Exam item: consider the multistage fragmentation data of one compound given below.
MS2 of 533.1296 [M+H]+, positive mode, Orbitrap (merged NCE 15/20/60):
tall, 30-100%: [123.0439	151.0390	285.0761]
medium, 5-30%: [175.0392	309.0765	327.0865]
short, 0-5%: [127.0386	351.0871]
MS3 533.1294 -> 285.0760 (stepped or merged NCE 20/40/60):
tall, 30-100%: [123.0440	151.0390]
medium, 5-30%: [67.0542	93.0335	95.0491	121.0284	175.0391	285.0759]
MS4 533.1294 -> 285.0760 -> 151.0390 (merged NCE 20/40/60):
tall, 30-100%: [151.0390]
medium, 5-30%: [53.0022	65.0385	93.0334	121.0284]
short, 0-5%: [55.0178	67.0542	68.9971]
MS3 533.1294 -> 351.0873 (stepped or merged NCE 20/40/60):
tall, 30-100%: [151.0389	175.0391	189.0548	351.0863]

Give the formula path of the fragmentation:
C25H25O13+ -(C9H12O8)-> C16H13O5+ -(C8H6O2)-> C8H7O3+
C25H25O13+ -(C5H10O7)-> C20H15O6+
Q: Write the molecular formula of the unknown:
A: C25H24O13
Q: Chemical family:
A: Phenylpropanoids and polyketides > Isoflavonoids > Furanoisoflavonoids
Q: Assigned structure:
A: C(OC(=O)CC(=O)O)C1OC(Oc2ccc3c(c2)OCC2c4cc5c(cc4OC32)OCO5)C(O)C(O)C1O
